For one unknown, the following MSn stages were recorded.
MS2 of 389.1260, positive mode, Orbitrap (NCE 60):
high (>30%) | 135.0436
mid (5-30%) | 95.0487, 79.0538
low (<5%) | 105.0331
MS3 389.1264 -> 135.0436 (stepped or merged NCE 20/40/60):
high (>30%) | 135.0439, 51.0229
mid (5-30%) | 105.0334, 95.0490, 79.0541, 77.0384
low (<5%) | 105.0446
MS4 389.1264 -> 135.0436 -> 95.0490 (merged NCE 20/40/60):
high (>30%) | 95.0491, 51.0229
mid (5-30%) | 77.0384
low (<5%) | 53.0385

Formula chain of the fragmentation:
C20H22ClN2O4+ -(C12H15ClN2O2)-> C8H7O2+ -(C2O)-> C6H7O+
Q: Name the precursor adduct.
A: [M+H]+
Q: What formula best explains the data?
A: C20H21ClN2O4
Q: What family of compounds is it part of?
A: Organoheterocyclic compounds / Benzodioxoles
Q: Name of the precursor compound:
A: fipexide
Q: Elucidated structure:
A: O=C(COc1ccc(Cl)cc1)N1CCN(Cc2ccc3c(c2)OCO3)CC1
